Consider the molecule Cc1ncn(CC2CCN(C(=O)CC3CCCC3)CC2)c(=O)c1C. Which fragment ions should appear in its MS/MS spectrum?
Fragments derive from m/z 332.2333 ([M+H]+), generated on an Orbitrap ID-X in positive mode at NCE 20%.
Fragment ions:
[98.096(56)|208.170(24)|222.160(75)|332.233(100)]
